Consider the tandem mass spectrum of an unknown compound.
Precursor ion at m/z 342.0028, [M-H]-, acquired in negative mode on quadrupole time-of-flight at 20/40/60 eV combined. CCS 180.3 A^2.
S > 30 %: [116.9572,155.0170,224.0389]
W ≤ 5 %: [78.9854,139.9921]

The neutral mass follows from [M-H]- as 342.0028 + 1.0073 = 343.0101 Da.
Accurate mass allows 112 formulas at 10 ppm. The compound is C14H14ClNO3S2 (-0.8 ppm, 8 rings plus double bonds).
Consistent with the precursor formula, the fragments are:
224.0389 C10H10NO3S-, loss of C4H3ClS
155.0170 C7H7O2S-, loss of C7H6ClNOS
116.9572 C4H2ClS-, loss of C10H11NO3S
The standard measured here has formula C14H14ClNO3S2 and structure CC(NC(=O)c1sccc1Cl)c1ccc(S(C)(=O)=O)cc1.
